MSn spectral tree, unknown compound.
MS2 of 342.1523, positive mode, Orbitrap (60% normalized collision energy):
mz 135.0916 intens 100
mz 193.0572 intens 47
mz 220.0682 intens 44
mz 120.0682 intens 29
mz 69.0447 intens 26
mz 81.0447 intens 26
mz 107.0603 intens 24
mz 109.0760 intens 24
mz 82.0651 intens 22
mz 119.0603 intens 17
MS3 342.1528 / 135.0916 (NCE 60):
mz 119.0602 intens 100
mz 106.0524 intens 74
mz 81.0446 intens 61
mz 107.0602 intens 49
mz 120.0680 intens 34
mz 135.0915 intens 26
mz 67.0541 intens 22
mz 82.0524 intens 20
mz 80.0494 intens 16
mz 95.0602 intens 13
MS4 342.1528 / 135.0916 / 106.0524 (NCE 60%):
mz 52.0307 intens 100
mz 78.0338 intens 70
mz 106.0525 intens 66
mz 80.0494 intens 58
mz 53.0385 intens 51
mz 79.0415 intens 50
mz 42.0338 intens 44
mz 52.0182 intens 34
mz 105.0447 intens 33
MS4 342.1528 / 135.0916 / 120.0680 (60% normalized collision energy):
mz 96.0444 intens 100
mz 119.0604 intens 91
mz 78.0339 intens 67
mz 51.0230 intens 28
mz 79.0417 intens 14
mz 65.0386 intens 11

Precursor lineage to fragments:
C18H18F2N5+, minus C10H7F2N3 gives C8H11N2+, minus C2H5 gives C6H6N2+
C18H18F2N5+, minus C10H7F2N3 gives C8H11N2+, minus CH3 gives C7H8N2+
1. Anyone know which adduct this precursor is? [M+H]+
2. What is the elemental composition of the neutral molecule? C18H17F2N5
3. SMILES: Fc1cccc(F)c1-c1ccc(N2CCC(c3ncc[nH]3)CC2)nn1
